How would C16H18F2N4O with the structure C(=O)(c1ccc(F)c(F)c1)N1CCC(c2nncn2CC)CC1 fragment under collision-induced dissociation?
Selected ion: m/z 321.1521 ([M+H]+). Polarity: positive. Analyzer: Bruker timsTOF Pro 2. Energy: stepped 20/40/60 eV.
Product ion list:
Product m/z = 82.065, 98.072, 113.020, 141.015, 141.027, 179.130, 321.154
I = 2, 2, 32, 70, 9, 3, 100
ion = C5H8N+, C4H8N3+, C6H3F2+, C7H3F2O+, -, -, C16H19F2N4O+
Collision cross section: 172.4
